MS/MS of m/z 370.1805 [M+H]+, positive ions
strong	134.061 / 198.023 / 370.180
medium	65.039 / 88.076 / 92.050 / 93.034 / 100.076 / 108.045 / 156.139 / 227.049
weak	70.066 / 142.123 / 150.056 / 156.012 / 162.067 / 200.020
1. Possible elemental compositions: C12H22F3N7O3 (-1.1 ppm), C17H24F5NO2 (+1.4 ppm), C17H27N3O4S (+2.7 ppm), C17H30ClF2NOS (+7.5 ppm), C14H23N7O5 (-7.7 ppm); 61 CHNOPSFCl formulas within 10 ppm
2. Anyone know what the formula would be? C17H27N3O4S
3. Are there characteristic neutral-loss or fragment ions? 100.076 = methylene-morpholinium
4. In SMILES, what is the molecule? CC(=O)Nc1ccc(S(=O)(=O)NCC(C(C)C)N2CCOCC2)cc1
5. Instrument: Bruker timsTOF Pro 2
6. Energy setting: stepped 20/40/60 eV
7. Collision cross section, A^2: 190.7
